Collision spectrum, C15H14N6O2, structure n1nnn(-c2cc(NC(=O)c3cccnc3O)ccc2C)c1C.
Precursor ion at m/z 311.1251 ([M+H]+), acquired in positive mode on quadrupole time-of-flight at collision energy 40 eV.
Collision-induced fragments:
122.0239 100 C6H4NO2+
162.1032 65
94.0290 42 C5H4NO+
147.0792 24
145.0763 14
250.0856 11
118.0658 11 C8H8N+
121.0762 9
